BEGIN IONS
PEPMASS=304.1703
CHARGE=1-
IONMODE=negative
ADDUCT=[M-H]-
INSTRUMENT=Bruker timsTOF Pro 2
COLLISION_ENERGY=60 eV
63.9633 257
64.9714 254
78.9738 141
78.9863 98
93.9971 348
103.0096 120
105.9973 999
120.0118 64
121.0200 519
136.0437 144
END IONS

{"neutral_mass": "305.1773", "formula": "C13H27N3O3S", "smiles": "CC(C)NS(=O)(=O)CCNC(=O)N1CCC(C)C(C)C1"}
